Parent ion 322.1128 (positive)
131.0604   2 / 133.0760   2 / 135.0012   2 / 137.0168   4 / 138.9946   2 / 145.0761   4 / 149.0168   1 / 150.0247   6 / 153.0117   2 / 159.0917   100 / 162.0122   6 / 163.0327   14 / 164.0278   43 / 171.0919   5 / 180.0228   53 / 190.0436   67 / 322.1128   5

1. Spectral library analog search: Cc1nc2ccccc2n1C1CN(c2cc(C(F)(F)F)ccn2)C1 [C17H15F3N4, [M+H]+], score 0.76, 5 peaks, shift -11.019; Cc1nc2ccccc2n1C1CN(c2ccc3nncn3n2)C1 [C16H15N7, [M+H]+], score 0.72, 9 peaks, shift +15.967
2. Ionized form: [M+H]+
3. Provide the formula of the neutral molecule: C17H15N5S
4. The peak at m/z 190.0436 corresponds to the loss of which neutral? C8H8N2
5. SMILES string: Cc1nc2ccccc2n1C1CN(c2nc3cnccc3s2)C1
6. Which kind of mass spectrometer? Orbitrap ID-X
7. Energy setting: NCE 45
